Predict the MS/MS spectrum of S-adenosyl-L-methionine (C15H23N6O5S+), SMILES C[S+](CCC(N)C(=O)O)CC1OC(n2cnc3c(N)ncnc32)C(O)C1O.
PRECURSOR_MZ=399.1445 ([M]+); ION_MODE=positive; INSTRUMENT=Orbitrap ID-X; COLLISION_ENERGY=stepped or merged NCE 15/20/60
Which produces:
56.049 <22%> C3H6N+
61.010 <5%> C2H5S+
69.033 <8%> C4H5O+
74.023 <5%> C2H4NO2+
74.060 <4%> C3H8NO+
75.026 <2%> C3H7S+
97.028 <52%> C5H5O2+
102.055 <19%> C4H8NO2+
136.061 <56%> C5H6N5+
145.032 <2%> C6H9O2S+
163.042 <3%> C6H11O3S+
250.093 <100%> C10H12N5O3+
264.090 <9%> C10H18NO5S+
298.097 <26%> C11H16N5O3S+
399.145 <4%> C15H23N6O5S+
